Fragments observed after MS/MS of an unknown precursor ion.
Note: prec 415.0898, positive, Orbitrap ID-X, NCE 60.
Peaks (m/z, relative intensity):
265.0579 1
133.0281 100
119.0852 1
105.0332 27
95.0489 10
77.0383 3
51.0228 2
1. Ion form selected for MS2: [M+H]+
2. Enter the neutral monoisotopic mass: 414.0827
3. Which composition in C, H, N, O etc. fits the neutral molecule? C21H13F3N2O4
4. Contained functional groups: ester, lactone, aniline nitrogen, benzene ring, pyridine, trifluoromethyl
5. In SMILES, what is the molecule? O=C1OC(OC(=O)c2cccnc2Nc2cccc(C(F)(F)F)c2)c2ccccc21
6. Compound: Talniflumate
